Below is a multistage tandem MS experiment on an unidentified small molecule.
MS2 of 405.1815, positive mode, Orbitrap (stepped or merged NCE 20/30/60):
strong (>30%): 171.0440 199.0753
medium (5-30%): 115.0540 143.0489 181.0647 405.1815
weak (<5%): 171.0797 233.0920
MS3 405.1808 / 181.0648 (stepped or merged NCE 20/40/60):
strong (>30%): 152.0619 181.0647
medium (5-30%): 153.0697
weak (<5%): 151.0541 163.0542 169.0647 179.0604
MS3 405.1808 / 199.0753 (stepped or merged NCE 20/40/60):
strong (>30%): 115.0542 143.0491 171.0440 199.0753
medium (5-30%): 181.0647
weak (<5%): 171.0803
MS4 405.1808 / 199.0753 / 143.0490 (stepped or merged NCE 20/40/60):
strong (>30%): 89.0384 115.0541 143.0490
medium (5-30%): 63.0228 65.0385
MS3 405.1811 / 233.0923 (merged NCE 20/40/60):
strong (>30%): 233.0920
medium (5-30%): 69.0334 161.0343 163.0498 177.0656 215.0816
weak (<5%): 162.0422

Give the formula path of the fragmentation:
C24H25N2O4+, minus C11H16N2O3 gives C13H9O+
C24H25N2O4+, minus C11H14N2O2 gives C13H11O2+, minus C3H4O gives C10H7O+
C24H25N2O4+, minus C12H12O gives C12H13N2O3+
Q: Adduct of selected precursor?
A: [M+H]+
Q: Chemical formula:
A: C24H24N2O4
Q: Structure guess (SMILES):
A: C(=O)(Nc1ccc(N2CCCC2=O)c(OC)c1)c1c(OCC)ccc2ccccc12
